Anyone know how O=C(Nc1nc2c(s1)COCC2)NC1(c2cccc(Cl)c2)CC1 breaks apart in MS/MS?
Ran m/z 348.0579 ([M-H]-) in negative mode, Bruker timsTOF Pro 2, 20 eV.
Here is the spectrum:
high [> 30 %]: 125.018 [C5H5N2S-] / 155.028 [C6H7N2OS-] / 318.047 [C15H13ClN3OS-] / 348.058 [C16H15ClN3O2S-] | low [≤ 5 %]: 150.999
Collision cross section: 188.6
